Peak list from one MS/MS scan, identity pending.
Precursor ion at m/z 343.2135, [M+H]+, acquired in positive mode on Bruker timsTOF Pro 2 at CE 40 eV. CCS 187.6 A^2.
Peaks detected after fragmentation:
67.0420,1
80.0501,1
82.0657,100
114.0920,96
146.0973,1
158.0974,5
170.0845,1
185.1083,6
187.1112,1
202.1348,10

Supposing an [M+H]+ ion, M works out to 343.2135 - 1.0073 = 342.2062 Da.
formula_candidates=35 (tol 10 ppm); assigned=C19H26N4O2; error=+1.9 ppm; rdbe=9
Fragment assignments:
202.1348 C12H16N3+, loss of C7H11NO2
185.1083 C12H13N2+, loss of C7H14N2O2
114.0920 C6H12NO+, loss of C13H15N3O
82.0657 C5H8N+, loss of C14H19N3O2
Fragment-to-structure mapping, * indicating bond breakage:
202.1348 *Nc1cnn(-c2cc(C)ccc2C)c1C
185.1083 *c1cnn(-c2cc(C)ccc2C)c1C
114.0920 *C1CC(OC)CN1C
82.0657 *C1CC(*)N(C)C1
All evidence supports C19H26N4O2 with the connectivity N1(C)CC(OC)CC1C(=O)Nc1cnn(-c2cc(C)ccc2C)c1C.
